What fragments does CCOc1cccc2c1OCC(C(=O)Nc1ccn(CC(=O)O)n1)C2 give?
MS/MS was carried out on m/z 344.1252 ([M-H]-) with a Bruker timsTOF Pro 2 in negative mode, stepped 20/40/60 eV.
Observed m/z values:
Mass  Intensity  annotation
134.0365  3  C6H4N3O-
148.0526  29  C7H6N3O-
149.0605  42  C9H9O2-
161.0478  2
162.0550  2  C9H8NO2-
177.0923  32  C11H13O2-
190.0874  5  C11H12NO2-
202.0873  3  C12H12NO2-
220.0984  100  C12H14NO3-
344.1251  14  C17H18N3O5-
CCS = 250.0
